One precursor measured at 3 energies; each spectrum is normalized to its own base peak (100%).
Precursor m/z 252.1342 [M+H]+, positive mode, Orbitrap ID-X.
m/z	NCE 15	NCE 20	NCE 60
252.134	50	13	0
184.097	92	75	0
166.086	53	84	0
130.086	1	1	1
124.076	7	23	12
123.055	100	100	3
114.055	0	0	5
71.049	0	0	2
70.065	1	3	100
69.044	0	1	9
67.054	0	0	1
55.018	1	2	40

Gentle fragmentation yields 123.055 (C6H7N2O+) as the main ion, while stronger fragmentation makes 70.065 (C4H8N+) the main ion.
1. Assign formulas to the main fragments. 184.097 C9H14NO3+, 166.086 C9H12NO2+, 124.076 C7H10NO+, 123.055 C6H7N2O+, 70.065 C4H8N+, 55.018 C3H3O+
2. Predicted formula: C12H17N3O3
3. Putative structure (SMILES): C(C(=O)O)C1CCCN1C(=O)CCn1cccn1
4. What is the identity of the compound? 2-{1-[3-(1H-pyrazol-1-yl)propanoyl]pyrrolidin-2-yl}acetic acid
